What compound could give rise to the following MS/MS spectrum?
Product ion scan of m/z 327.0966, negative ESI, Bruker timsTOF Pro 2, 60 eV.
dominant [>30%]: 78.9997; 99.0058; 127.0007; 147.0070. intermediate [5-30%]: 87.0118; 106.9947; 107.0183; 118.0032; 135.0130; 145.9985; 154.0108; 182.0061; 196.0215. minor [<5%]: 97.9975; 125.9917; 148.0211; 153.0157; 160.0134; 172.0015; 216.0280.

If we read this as [M-H]-, the neutral should be 327.0966 + 1.0073 = 328.1039 Da.
The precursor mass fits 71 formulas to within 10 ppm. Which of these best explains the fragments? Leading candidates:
C8H15F3N8OS -0.9 ppm, 97%
C15H15F3N2O3 +1.2 ppm, 100%
C10H16ClF3N6O +3.8 ppm, 95%
C9H16F3N6O2P +4.4 ppm, 93%
C15H18F2N2O2S -5.6 ppm, 100%
Candidate C15H15F3N2O3 preferred (+1.2 ppm, RDBE 8); candidates such as C15H18F2N2O2S achieve the same coverage only with more heteroatom kinds.
Explained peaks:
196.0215 C9H4F2NO2-, loss of C6H10FNO
182.0061 C8H2F2NO2-, loss of C7H12FNO
147.0070 C6H2F3O-, loss of C9H12N2O2
145.9985 C6HF3O-, loss of C9H13N2O2
118.0032 C5HF3-, loss of C10H13N2O3
Structural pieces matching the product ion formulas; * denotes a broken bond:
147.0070 *c1cc(F)c(F)c(O)c1F
145.9985 *c1cc(F)c(F)c(O)c1F
We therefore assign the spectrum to Cc1noc(C)c1CCCNC(=O)c1cc(F)c(F)c(O)c1F, a compound of formula C15H15F3N2O3.
